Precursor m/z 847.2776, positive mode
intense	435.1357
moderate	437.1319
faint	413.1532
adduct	[2M+Na]+
neutral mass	412.1450
formula	C14H28N4O6S2
precursor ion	C28H56N8NaO12S4+
instrument	Bruker timsTOF Pro 2
collision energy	40 eV
ccs	257.4
